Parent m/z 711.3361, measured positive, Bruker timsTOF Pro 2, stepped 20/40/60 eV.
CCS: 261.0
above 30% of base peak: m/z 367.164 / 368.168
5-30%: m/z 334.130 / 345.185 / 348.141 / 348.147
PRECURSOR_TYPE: [2M+Na]+
Determine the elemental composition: C19H24N2O4
